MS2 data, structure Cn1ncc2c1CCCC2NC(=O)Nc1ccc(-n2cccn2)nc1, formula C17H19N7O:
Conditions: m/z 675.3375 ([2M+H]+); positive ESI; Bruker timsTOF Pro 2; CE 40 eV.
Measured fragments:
big peaks (above 30% of base peak):
338.171
mid-size peaks (5-30%):
135.093 187.061
small peaks (below 5%):
135.106
